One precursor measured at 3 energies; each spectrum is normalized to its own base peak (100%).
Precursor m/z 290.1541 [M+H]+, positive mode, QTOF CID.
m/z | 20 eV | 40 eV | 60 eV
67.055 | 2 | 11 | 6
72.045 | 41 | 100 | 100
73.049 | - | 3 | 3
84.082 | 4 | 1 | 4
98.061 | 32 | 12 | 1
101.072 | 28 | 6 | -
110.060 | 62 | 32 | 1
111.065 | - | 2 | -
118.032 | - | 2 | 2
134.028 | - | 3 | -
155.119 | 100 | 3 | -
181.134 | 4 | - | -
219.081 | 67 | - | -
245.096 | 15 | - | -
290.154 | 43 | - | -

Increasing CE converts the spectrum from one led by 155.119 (C8H15N2O+) to one led by 72.045 (C3H6NO+).
Major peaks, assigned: 245.096 C10H17N2O3S+, 219.081 C8H15N2O3S+, 155.119 C8H15N2O+, 110.060 C6H8NO+, 101.072 C4H9N2O+, 98.061 C5H8NO+, 72.045 C3H6NO+, 67.055 C5H7+
Formula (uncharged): C12H23N3O3S
Identify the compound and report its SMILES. O=S(=O)(C1CCN(C(=O)N(C)C)CC1)N1CCCC1
